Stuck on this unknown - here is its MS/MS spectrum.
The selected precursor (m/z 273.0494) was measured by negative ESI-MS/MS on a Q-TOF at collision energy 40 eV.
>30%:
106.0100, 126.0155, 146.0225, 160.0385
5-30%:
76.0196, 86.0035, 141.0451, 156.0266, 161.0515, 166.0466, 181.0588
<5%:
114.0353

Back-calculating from [M-H]-, 273.0494 + 1.0073 yields a neutral mass of 274.0567 Da.
Formula: C11H9F3N2O3, +0.5 ppm, RDBE 7 (one of 43 candidates at 10 ppm).
The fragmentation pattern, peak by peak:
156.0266 C7H4F2NO-, loss of C4H4FNO2
146.0225 C6H3F3N-, loss of C5H5NO3
126.0155 C6H2F2N-, loss of C5H6FNO3
106.0100 C6HFN-, loss of C5H7F2NO3
76.0196 C5H2N-, loss of C6H6F3NO3
Fragments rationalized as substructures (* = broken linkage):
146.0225 *c1ccc(C(F)(F)F)cn1
76.0196 *c1ccc(*)nc1
Note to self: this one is O=C(NC1(C(=O)O)CC1)c1ccc(C(F)(F)F)cn1, C11H9F3N2O3.
